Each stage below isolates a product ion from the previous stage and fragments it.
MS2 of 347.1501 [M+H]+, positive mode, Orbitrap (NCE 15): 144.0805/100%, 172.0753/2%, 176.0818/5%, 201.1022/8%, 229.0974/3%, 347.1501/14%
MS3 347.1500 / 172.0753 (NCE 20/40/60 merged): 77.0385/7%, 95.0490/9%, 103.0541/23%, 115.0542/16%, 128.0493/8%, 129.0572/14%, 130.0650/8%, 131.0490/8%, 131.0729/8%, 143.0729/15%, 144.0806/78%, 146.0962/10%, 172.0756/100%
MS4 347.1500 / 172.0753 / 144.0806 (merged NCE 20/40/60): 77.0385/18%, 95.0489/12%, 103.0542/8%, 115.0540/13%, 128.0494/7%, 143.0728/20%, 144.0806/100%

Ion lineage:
C20H19N4O2+, minus C9H9N3O gives C11H10NO+, minus CO gives C10H10N+
{"formula": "C20H18N4O2", "smiles": "o1nc(-c2ccccc2)nc1CNC(=O)Cc1cn(C)c2ccccc12"}
